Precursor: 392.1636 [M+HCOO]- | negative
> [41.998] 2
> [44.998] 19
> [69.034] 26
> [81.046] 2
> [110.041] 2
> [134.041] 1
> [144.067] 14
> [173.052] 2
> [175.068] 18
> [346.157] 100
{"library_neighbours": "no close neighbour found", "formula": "C18H22FN3O3", "fragments": "346.157 C18H21FN3O3-; 175.068 C10H8FN2-; 69.034 C4H5O-", "groups": "amide; alcohol; benzene ring; pyrazole; aryl fluoride", "smiles": "Cc1c(C(C)NC(=O)C2(O)CCOCC2)cnn1-c1ccc(F)cc1", "instrument": "Orbitrap ID-X", "collision_energy": "stepped or merged NCE 15/20/60"}
